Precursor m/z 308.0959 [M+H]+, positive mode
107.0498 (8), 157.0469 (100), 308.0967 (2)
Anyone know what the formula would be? C13H11F2N5O2. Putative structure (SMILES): c1cc(Cn2nnc3c(cnn3C)c2=O)ccc1OC(F)F. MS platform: Bruker timsTOF Pro 2. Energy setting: 20 eV. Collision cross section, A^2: 164.6.
